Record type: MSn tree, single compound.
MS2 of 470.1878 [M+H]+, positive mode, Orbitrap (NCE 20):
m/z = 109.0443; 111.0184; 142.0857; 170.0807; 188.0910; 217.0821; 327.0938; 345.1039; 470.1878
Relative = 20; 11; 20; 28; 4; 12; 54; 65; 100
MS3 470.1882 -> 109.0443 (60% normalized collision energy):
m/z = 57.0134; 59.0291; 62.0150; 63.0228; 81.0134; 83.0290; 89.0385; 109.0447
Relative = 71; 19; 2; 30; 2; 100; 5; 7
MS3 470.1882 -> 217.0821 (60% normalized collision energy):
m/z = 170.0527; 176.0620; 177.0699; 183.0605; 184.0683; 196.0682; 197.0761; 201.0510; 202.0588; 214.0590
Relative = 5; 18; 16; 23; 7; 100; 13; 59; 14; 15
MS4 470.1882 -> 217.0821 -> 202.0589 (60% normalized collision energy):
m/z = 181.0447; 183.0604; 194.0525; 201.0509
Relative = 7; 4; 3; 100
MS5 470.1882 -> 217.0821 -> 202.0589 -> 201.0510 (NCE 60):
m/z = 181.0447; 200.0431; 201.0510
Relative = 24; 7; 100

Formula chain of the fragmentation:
C25H26F2N3O4+ -(C18H20FN3O4)-> C7H6F+
{"formula": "C25H25F2N3O4", "smiles": "C(c1cccc(F)c1)n1cc(C(=O)N2CCC(C(=O)OC)CC2)c(OCc2cccc(F)c2)n1"}
